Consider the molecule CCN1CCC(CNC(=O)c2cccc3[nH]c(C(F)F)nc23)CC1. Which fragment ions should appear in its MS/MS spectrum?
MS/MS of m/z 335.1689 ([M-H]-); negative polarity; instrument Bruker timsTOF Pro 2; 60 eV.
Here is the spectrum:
dominant (> 30 %): 166.035 [C8H4F2N2-], 147.036 [C8H4FN2-], 127.030 [C8H3N2-], 148.044 [C8H5FN2-], 170.036 [C9H4N3O-] | intermediate (5–30 %): 146.028 [C8H3FN2-], 156.069, 160.044 [C9H5FN2-], 184.052 [C10H6N3O-], 231.082, 130.053 [C8H6N2-], 250.079 [C12H10F2N3O-], 115.030 [C7H3N2-], 131.061 [C8H7N2-], 230.073 [C12H9FN3O-], 155.061, 143.061, 185.059 [C10H7N3O-], 157.077, 202.043 [C10H5FN3O-]
